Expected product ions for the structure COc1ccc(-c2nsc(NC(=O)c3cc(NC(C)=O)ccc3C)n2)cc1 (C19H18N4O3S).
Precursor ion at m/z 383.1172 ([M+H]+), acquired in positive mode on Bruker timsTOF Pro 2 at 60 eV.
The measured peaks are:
peak_mz, RelativeIntensity (%)
176.0713, 13
148.0766, 33
120.0815, 5
107.0498, 10
106.0659, 100
79.0550, 16
77.0393, 13
Ion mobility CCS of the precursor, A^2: 195.0
